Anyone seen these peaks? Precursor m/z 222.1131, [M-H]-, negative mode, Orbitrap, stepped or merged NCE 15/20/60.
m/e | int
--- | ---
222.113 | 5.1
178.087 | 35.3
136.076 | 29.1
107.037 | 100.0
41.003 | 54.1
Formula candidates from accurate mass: C7H18ClN5O (+1.7 ppm), C12H17NO3 (-2.1 ppm), C6H18N5O2P (+2.5 ppm); 4 CHNOPSFCl formulas within 5 ppm
Formula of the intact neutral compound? C12H17NO3
Molecule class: Benzene and substituted derivatives / Anilides
Candidate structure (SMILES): c1(NC(=O)CC(C)O)ccc(OCC)cc1
Substance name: Bucetin
